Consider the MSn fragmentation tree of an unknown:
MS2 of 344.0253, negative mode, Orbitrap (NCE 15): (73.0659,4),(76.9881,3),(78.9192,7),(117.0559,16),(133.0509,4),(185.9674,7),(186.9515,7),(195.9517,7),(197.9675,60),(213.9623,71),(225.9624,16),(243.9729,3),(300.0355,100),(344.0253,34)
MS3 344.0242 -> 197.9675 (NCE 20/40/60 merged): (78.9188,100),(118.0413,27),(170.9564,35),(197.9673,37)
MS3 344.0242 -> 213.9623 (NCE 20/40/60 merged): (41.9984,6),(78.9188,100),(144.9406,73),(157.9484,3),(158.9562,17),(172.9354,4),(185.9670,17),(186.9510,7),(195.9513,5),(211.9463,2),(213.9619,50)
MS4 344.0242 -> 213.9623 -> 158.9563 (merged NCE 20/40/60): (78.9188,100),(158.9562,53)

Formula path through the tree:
C12H15BrN3O4- -(C6H10O4)-> C6H5BrN3-
C12H15BrN3O4- -(C6H10O3)-> C6H5BrN3O- -(C2HNO)-> C4H4BrN2-
Adduct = [M-H]-
Formula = C12H16BrN3O4
Name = 2-bromo-7-(tert-butoxycarbonyl)-5,6,7,8-tetrahydroimidazo[1,2-a]pyrazine-3-carboxylic acid
Smiles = CC(C)(C)OC(=O)N1CCn2c(nc(Br)c2C(=O)O)C1
